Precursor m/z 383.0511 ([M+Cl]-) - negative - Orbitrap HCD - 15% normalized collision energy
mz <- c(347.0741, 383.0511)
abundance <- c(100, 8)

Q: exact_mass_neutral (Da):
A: 348.0814
Q: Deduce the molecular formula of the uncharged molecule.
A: C13H20N2O5S2
Q: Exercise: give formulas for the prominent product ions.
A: 347.0741 C13H19N2O5S2-
Q: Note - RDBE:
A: 5
Q: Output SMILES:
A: COC1CC(NS(=O)(=O)c2cccc(S(N)(=O)=O)c2)C1(C)C
